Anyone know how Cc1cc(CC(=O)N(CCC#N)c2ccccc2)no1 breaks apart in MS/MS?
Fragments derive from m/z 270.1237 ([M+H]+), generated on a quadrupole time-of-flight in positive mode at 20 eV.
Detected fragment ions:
major [over 30%] | 96.045 [C5H6NO+], 124.040 [C6H6NO2+], 147.092 [C9H11N2+]
moderate [5 to 30%] | 106.065 [C7H8N+], 173.071 [C10H9N2O+], 199.087 [C12H11N2O+], 252.113 [C15H14N3O+], 270.124 [C15H16N3O2+]
CCS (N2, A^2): 160.5
